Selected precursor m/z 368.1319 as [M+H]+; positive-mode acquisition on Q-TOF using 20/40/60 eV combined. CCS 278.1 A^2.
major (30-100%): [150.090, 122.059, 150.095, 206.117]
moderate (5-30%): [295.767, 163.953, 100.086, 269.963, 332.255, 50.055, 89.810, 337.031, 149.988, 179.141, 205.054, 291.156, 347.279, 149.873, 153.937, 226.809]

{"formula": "C21H21NO3S", "fragments": "206.117 C12H16NO2+; 150.090 C9H12NO+; 122.059 C7H8NO+", "smiles": "c1ccc2c(c1)SCC2C(=O)N1CCC(C(=O)O)(c2ccccc2)CC1"}
